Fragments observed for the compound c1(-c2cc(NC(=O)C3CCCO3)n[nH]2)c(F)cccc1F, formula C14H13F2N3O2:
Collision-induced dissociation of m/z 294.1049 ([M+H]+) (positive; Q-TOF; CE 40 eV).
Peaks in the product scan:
71.0488:32[C4H7O+] 127.0360:3 142.0471:4 154.0461:7 179.0417:5[C9H5F2N2+] 196.0686:100[C9H8F2N3+] 206.0527:10[C10H6F2N3+] 222.0473:13[C10H6F2N3O+] 248.0999:4[C13H12F2N3+] 276.0920:2[C14H12F2N3O+]
Ion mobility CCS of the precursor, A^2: 163.9
